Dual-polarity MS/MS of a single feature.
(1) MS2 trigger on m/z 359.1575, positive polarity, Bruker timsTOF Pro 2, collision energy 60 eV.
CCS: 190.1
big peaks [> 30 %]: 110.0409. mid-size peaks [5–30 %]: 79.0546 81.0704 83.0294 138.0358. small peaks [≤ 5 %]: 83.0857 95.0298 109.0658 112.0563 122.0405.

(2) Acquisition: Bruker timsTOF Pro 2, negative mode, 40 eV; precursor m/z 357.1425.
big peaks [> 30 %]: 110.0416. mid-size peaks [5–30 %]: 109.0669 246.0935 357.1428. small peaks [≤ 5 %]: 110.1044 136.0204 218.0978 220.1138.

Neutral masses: 358.1502 from 359.1575 as [M+H]+, 358.1498 from 357.1425 as [M-H]-.
formula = C20H20F2N2O2
fragments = from the [M+H]+ precursor, 122.0405 C7H5FN+, 81.0704 C6H9+, 79.0546 C6H7+
smiles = O=C(Nc1ccc(F)cc1)C1CCC(C(=O)Nc2ccc(F)cc2)CC1
